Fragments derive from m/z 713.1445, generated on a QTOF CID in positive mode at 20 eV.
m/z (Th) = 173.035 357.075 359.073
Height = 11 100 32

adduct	[2M+H]+
neutral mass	356.0676
formula	C17H13ClN4O3
precursor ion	C34H27Cl2N8O6+
smiles	CNC(=O)c1cc(NC(=O)c2cnc3ccccn3c2=O)ccc1Cl
